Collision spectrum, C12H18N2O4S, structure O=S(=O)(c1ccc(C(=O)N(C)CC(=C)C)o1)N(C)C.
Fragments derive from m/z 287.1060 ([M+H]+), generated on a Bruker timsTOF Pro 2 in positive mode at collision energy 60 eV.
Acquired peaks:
**+++ (30-100%)** 82.0657 [C5H8N+]
**++ (5-30%)** 92.0173 [C2H6NOS+] / 95.0132 [C5H3O2+]
**+ (0-5%)** 77.0394 / 110.0600 [C6H8NO+]
